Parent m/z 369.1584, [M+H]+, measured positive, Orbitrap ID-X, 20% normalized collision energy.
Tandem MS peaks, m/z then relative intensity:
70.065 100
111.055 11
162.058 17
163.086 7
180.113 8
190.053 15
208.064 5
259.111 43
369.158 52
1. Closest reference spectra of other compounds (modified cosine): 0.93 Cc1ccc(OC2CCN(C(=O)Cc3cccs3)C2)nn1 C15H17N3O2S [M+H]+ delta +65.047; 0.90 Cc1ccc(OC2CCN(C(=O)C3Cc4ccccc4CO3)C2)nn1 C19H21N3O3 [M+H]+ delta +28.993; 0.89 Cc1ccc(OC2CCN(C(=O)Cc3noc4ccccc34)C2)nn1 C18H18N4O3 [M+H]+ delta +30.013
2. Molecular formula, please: C16H24N4O4S
3. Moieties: amide, sulfonamide, piperidine, pyrrolidine
4. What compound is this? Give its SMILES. c1(OC2CCN(C(=O)C3CCN(S(C)(=O)=O)CC3)C2)ccc(C)nn1
